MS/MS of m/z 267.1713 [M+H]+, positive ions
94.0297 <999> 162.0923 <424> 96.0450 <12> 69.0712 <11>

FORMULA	C14H22N2O3
FRAGMENTS	162.0923 C10H12NO+; 94.0297 C5H4NO+
GROUPS	amide; alcohol
SMILES	C1CCCC1n1cccc1C(=O)NC(C)(CO)CO
INSTRUMENT	Bruker timsTOF Pro 2
COLLISION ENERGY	40 eV
CCS	165.5
